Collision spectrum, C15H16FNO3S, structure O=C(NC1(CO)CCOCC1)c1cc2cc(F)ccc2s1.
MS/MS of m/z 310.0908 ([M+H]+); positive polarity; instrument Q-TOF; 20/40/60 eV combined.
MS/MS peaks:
196.023 <100%> "C9H7FNOS+", 178.997 <50%> "C9H4FOS+", 153.017 <48%> "C8H6FS+", 109.045 <21%> "C7H6F+", 151.002 <16%> "C8H4FS+", 107.030 <15%>, 97.065 <10%> "C6H9O+"
CCS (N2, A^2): 169.3
